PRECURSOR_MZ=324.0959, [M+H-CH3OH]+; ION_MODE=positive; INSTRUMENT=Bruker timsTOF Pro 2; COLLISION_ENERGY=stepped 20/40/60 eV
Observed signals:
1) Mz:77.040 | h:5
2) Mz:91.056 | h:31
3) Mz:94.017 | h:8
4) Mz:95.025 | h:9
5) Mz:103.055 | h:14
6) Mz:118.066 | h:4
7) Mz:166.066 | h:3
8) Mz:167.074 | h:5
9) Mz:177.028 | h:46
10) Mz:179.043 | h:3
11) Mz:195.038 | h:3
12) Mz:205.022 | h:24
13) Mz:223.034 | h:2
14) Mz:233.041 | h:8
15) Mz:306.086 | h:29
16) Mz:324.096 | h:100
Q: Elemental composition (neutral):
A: C16H16F3N3O3
Q: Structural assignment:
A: COC(CNC(=O)c1ccc(OCC(F)(F)F)nn1)c1ccccc1
